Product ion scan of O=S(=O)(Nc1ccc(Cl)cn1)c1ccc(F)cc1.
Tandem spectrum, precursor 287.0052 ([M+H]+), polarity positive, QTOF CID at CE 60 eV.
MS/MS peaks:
74.0155|50,
75.0232|145,
93.0451|36,
95.0299|356,
101.0035|999,
128.0143|214,
185.0517|29,
186.0589|113
CCS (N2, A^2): 157.7
